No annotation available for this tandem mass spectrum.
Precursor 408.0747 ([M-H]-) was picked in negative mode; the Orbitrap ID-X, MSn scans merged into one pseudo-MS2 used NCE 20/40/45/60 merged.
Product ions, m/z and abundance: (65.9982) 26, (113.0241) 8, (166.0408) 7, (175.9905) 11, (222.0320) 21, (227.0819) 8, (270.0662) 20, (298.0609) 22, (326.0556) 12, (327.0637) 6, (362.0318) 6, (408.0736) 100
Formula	C21H16ClN3O4
Smiles	CCOC(=O)c1c(Nc2ccccc2Cl)oc(C=C2C=Nc3ncccc32)c1O
Name	Cdc7-IN-1
